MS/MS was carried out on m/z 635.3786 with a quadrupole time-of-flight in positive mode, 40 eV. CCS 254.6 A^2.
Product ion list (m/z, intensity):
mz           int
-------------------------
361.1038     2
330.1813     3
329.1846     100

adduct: [2M+Na]+
neutral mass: 306.1943
formula: C17H26N2O3
fragments: 329.1846 C17H26N2NaO3+
